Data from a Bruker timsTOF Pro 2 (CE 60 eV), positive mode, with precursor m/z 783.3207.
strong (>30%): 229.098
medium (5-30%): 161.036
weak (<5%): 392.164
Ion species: [2M+H]+. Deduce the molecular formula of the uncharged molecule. C19H25N3O4S. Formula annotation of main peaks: 229.098 C13H13N2O2+; 161.036 C8H5N2O2+. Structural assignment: CC1CN(C(=O)c2ccc3c(c2)[nH]c(=O)n3C2CCCC2)CCS(=O)(=O)C1.
